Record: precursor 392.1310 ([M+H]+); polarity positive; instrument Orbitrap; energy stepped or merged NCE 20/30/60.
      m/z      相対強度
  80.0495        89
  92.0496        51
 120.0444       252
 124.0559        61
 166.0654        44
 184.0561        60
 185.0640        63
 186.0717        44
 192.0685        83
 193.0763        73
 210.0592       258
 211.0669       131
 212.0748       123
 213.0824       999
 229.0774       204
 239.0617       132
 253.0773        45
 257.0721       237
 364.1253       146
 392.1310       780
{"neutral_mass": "391.1245", "candidate_formulas": "C21H23F2NS2 (-0.7 ppm), C13H27FNO7PS (+1.9 ppm), C21H15F2N5O (-1.9 ppm), C12H18FN7O7 (-3.7 ppm); 63 CHNOPSFCl formulas within 5 ppm", "formula": "C21H15F2N5O", "groups": "amide; benzene ring; pyridine; aryl fluoride", "smiles": "c1(C(=O)Nc2cccc(F)c2C)nnn(-c2ccccc2F)c1-c1ccncc1"}
